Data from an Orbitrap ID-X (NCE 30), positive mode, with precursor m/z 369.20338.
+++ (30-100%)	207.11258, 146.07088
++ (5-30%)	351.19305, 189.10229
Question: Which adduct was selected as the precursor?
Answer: [M+H]+
Question: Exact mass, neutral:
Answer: 368.1961
Question: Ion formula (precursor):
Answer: C19H25N6O2+
Question: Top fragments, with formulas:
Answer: 351.19305 C19H23N6O+, 207.11258 C11H15N2O2+, 189.10229 C11H13N2O+, 146.07088 C8H8N3+
Question: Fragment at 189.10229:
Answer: C11H13N2O+
Question: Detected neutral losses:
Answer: H2O (water) to 351.19305
Question: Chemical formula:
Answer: C19H24N6O2
Question: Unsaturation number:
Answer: 11
Question: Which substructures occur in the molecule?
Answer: amide; pyridine; pyrazole
Question: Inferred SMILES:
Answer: CCn1nc2c(c1C(=O)NCc1nnc3ccc(C)cn13)CC(C)OC2C
